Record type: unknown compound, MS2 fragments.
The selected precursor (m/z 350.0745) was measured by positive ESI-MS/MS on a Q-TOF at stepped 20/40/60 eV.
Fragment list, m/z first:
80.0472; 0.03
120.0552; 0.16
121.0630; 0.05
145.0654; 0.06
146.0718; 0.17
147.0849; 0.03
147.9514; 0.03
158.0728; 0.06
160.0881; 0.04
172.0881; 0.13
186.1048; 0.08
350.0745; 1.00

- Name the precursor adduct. [M+H]+
- What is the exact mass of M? 349.0667
- Which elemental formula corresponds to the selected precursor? C14H16N5O2S2+
- Label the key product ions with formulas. 172.0881 C10H10N3+, 160.0881 C9H10N3+, 158.0728 C9H8N3+, 146.0718 C8H8N3+, 120.0552 C6H6N3+
- Formula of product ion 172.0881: C10H10N3+
- Interpret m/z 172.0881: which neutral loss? C4H6N2O2S2
- Give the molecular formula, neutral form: C14H15N5O2S2
- Total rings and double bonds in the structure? 10
- Substructures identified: sulfonamide; pyridine; piperidine; thiazole
- Give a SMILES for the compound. O=S(=O)(c1cscn1)N1CCCC(c2nnc3ccccn23)C1
